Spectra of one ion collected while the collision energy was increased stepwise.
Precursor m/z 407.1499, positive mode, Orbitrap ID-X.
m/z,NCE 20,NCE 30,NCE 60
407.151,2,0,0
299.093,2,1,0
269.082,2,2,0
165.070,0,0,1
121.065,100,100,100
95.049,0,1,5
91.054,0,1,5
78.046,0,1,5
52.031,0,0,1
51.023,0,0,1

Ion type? [M+H]+
Formula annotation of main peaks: 121.065 C8H9O+
Predicted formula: C24H22O6
Inferred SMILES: COc1ccc(COc2cc3oc(=O)c4cc(C(C)O)ccc4c3cc2OC)cc1
Annotated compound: Palomid 529
